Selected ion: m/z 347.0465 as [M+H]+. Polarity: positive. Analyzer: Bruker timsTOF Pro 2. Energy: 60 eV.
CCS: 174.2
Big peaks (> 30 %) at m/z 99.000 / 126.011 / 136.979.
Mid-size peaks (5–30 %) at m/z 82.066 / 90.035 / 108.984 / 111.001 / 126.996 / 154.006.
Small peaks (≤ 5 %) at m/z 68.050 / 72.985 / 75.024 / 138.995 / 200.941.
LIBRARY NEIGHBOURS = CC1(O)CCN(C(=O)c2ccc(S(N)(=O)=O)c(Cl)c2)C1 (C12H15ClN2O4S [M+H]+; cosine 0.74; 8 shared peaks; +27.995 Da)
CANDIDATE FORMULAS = C13H15ClN2O5S (+0.6 ppm), C13H8FN6O3P (+3.7 ppm), C13H14O9S (+9.7 ppm); 135 CHNOPSFCl formulas within 10 ppm
FORMULA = C13H15ClN2O5S
FRAGMENTS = 154.006 C7H5ClNO+; 136.979 C7H2ClO+; 126.011 C6H5ClN+; 108.984 C6H2Cl+; 90.035 C6H4N+
GROUPS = carboxylic acid; amide; sulfonamide; benzene ring; piperidine; aryl chloride
SMILES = NC(=O)c1cc(Cl)cc(S(=O)(=O)N2CCCC(C(=O)O)C2)c1
